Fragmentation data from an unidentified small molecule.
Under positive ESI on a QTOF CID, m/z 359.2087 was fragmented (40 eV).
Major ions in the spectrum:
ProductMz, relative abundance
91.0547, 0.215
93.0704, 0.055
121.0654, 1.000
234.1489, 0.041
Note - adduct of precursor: [M+H]+. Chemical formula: C19H26N4O3. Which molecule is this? [(2-methoxyphenyl)methyl][(oxolan-2-yl)methyl]({5H,6H,8H-[1,2,4]triazolo[3,4-c][1,4]oxazin-3-yl}methyl)amine. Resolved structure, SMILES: COc1ccccc1CN(Cc1nnc2n1CCOC2)CC1CCCO1.
